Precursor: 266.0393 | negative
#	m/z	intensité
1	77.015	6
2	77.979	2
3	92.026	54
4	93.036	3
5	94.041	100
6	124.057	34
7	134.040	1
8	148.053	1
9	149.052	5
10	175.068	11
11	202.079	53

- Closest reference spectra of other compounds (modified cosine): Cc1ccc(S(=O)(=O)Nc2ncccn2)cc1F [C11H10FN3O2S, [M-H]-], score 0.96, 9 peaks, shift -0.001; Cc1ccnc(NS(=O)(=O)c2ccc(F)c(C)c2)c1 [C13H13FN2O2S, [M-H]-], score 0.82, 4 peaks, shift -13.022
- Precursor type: [M-H]-
- State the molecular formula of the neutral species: C11H10FN3O2S
- Write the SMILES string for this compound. Cc1cc(F)cc(S(=O)(=O)Nc2ncccn2)c1
- Instrument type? Bruker timsTOF Pro 2
- Energy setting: 40 eV
- Collision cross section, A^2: 155.5
